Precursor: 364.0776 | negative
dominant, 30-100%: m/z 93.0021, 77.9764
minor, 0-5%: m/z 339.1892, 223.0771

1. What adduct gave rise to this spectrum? [M-H]-
2. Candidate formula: C18H20ClNO3S
3. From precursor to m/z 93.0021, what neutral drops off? C16H14ClNO
4. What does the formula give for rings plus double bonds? 9
5. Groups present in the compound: amide; sulfone; benzene ring; aryl chloride
6. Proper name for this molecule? N-[(4-chlorophenyl)methyl]-2-(3-phenylpropanesulfonyl)acetamide
7. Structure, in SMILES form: O=C(CS(=O)(=O)CCCc1ccccc1)NCc1ccc(Cl)cc1
8. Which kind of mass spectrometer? Bruker timsTOF Pro 2
9. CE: 60 eV
10. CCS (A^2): 203.7
